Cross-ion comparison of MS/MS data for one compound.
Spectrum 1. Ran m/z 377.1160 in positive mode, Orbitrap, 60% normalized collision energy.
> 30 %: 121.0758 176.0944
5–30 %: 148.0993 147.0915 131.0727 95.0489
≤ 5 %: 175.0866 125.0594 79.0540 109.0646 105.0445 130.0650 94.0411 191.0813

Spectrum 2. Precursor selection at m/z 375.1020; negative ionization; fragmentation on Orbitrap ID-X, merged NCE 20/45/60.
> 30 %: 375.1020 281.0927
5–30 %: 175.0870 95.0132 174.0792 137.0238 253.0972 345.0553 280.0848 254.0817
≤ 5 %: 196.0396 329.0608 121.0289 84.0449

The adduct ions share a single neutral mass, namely 376.1087 from 377.1160 as [M+H]+; 376.1093 from 375.1020 as [M-H]-.
{"formula": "C18H20N2O5S", "fragments": "from the [M-H]- precursor, 345.0553 C16H13N2O5S-; 329.0608 C16H13N2O4S-; 175.0870 C10H11N2O-; 174.0792 C10H10N2O-; 121.0289 C7H5O2-", "smiles": "COc1ccc(OC)c(S(=O)(=O)Nc2cccc(N3CCCC3=O)c2)c1"}
